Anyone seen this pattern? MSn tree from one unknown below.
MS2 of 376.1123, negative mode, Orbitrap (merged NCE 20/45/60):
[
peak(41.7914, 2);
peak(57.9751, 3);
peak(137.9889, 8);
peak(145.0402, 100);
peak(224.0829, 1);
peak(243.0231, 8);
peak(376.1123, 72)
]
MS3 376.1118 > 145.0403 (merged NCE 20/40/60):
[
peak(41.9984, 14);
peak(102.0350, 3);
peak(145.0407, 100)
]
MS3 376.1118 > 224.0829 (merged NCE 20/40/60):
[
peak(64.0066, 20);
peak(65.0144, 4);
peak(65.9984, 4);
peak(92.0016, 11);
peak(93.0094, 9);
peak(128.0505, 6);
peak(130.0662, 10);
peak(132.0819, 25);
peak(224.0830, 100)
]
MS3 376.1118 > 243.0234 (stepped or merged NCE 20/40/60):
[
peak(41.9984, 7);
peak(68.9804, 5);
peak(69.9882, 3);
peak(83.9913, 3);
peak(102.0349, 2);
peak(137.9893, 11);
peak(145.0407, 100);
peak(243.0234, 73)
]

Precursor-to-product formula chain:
C21H18N3O2S- -(C9H11N)-> C12H7N2O2S-
{"adduct": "[M-H]-", "formula": "C21H19N3O2S", "smiles": "O=C(Nc1nc(CC(=O)N2CCCc3ccccc32)cs1)c1ccccc1"}
